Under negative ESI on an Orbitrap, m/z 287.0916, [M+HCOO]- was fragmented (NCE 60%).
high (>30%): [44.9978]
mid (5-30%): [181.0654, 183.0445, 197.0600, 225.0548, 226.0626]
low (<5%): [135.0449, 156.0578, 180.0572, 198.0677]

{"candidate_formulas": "C10H15ClN4O (-0.2 ppm), C8H11FN6O2 (+2.7 ppm), C15H14O3 (-3.7 ppm), C6H16FN4O3P (-4.2 ppm), C8H19FN2OS2 (+4.6 ppm); 10 CHNOPSFCl formulas within 5 ppm", "formula": "C15H14O3", "fragments": "226.0626 C14H10O3-; 225.0548 C14H9O3-; 198.0677 C13H10O2-; 197.0600 C13H9O2-; 181.0654 C13H9O-", "class": "Phenylpropanoids and polyketides > Stilbenes", "groups": "phenol, methoxy, benzene ring", "name": "Thunalbene", "smiles": "c1c(O)cc(C=Cc2cccc(O)c2)cc1OC", "main_family": "Orchidaceae"}
